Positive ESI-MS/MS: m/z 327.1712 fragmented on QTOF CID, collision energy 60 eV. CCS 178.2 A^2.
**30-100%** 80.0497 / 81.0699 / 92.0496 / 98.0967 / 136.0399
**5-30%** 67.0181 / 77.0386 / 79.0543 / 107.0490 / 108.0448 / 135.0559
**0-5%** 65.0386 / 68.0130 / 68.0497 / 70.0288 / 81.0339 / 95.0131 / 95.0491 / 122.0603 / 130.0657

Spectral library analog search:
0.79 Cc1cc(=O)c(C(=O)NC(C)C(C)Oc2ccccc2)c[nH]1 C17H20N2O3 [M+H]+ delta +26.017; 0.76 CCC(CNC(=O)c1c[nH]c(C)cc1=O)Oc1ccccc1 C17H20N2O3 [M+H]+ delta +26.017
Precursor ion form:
[M+H]+
Neutral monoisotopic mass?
326.1630
Give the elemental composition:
C19H22N2O3
Annotated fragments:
136.0399 C7H6NO2+, 98.0967 C6H12N+, 92.0496 C6H6N+, 81.0699 C6H9+, 80.0497 C5H6N+
Putative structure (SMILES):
Cc1cc(=O)c(C(=O)NC2CCCCC2Oc2ccccc2)c[nH]1
